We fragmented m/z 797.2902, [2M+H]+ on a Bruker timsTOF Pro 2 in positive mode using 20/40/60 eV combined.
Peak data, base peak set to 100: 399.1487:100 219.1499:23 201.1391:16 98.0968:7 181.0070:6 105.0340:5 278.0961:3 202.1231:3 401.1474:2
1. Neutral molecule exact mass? 398.1413
2. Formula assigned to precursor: C40H45N8O6S2+
3. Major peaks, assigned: 399.1487 C20H23N4O3S+, 219.1499 C13H19N2O+, 201.1391 C13H17N2+
4. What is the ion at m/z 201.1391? C13H17N2+
5. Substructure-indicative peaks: 105.0340 = benzoyl
6. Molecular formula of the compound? C20H22N4O3S
7. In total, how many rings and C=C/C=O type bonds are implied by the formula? 12
8. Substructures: amide, sulfonamide, benzene ring, pyridine, piperidine
9. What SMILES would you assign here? O=C(NCC1CCCCN1S(=O)(=O)c1c[nH]c2ncccc12)c1ccccc1
